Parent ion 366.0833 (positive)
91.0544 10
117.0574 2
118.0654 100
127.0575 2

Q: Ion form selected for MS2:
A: [M+H]+
Q: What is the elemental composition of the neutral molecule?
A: C17H19NO4S2
Q: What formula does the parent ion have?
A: C17H20NO4S2+
Q: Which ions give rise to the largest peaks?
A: 118.0654 C8H8N+; 91.0544 C7H7+
Q: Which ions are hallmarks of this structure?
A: 91.0544 = benzyl/tropylium
Q: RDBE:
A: 9
Q: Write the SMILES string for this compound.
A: C1(C(=O)O)Cc2ccccc2N1S(=O)(=O)c1ccc(C(C)(C)C)s1
Q: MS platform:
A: Bruker timsTOF Pro 2
Q: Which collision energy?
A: 60 eV
Q: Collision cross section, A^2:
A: 178.4
